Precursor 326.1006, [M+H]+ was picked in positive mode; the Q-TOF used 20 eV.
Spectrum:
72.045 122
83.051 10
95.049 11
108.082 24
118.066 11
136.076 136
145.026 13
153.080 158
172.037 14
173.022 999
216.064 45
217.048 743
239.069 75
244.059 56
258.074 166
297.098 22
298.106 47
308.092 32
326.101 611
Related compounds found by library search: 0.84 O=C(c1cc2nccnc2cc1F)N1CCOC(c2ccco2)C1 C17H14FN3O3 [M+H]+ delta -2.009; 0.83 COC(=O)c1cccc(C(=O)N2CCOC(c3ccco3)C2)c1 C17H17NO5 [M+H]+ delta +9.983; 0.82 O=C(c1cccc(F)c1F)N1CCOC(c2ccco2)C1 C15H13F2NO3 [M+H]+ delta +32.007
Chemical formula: C16H14F3NO3
Fragment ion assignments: 258.074 C12H11F3NO2+; 217.048 C10H8F3O2+; 173.022 C8H4F3O+
Annotation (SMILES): O=C(c1cccc(C(F)(F)F)c1)N1CCOC(c2ccco2)C1
